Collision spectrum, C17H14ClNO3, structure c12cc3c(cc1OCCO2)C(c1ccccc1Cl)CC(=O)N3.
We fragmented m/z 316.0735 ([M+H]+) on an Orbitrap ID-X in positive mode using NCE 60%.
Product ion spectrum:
137.015:27[C8H6Cl+] 150.054:31[C8H8NO2+] 152.070:22[C8H10NO2+] 165.010:24[C9H6ClO+] 186.055:36[C11H8NO2+] 204.065:66[C11H10NO3+] 238.086:100[C15H12NO2+] 298.063:11[C17H13ClNO2+]
